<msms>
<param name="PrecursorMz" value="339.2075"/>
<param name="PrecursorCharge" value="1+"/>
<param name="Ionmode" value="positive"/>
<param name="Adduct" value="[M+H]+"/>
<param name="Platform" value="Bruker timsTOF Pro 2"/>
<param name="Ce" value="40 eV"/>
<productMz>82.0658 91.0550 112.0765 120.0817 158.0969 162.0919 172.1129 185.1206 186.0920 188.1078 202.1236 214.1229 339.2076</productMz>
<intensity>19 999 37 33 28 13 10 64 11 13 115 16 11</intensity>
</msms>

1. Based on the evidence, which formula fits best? C21H26N2O2
2. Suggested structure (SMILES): Cc1ccc(CO)cc1NC(=O)CC1CCN(Cc2ccccc2)C1
